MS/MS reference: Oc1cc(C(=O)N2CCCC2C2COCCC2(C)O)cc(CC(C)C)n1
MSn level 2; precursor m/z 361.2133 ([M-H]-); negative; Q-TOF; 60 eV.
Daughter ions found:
strong (>30%): 122.0970 [C8H12N-] 149.0835 150.0926 [C9H12NO-] 273.1608 [C16H21N2O2-]
medium (5-30%): 107.0385 [C6H5NO-] 108.0455 [C6H6NO-] 134.0606 [C8H8NO-] 193.0989 [C10H13N2O2-] 205.0983 [C11H13N2O2-] 217.0980 [C12H13N2O2-] 231.1132 [C13H15N2O2-] 245.1293 [C14H17N2O2-]
Collision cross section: 196.7
